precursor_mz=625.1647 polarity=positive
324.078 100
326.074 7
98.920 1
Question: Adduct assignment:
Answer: [2M+Na]+
Question: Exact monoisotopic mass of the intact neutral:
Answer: 301.0885
Question: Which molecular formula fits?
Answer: C15H15N3O2S
Question: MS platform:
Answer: Bruker timsTOF Pro 2
Question: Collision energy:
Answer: stepped 20/40/60 eV
Question: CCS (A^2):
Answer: 238.2
